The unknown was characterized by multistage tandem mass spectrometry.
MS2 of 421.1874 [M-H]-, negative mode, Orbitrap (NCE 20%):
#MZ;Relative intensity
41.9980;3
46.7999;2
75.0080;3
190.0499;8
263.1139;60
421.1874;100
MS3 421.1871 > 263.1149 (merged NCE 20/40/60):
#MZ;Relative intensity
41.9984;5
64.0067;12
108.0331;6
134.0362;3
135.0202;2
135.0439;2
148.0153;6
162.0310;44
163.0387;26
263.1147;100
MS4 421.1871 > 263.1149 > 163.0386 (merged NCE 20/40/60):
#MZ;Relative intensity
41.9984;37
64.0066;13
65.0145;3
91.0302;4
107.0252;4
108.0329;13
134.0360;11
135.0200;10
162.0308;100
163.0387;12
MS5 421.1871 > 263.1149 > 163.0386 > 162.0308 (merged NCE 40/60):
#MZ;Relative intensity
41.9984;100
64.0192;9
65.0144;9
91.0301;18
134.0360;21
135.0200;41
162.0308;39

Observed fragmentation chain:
C23H25N4O4- -(C11H10O)-> C12H15N4O3- -(C5H10NO)-> C7H5N3O2- -(H)-> C7H4N3O2-
Proposed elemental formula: C23H26N4O4. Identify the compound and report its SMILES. COc1ccc2ccccc2c1C1NC(=O)NC2=C1C(=O)N(CCN1CCOCC1)C2.
